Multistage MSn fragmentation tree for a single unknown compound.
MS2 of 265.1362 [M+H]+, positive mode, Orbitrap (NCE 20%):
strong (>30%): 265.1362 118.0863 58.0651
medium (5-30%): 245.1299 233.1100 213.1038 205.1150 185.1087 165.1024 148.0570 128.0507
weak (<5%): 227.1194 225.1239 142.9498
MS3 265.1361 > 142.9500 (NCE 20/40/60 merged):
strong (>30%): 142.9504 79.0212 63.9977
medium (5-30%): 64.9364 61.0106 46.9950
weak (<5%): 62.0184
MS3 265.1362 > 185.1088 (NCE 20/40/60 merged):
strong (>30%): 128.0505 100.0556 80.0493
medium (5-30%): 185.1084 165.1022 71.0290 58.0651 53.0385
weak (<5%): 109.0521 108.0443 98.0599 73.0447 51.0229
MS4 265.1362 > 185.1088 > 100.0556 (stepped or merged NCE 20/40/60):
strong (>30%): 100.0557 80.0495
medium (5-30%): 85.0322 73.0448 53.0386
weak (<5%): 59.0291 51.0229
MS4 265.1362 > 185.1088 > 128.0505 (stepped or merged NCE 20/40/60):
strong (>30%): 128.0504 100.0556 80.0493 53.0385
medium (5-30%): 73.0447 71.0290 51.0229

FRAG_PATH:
C11H19F2N2O3+ -(C2H5FO2)-> C9H14FN2O+ -(C4H7NO)-> C5H7FN+
C11H19F2N2O3+ -(C2H5FO2)-> C9H14FN2O+ -(C3H7N)-> C6H7FNO+
FORMULA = C11H18F2N2O3
SMILES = C(=O)(OC)C(CC)NC(=O)C1CCNCC1(F)F
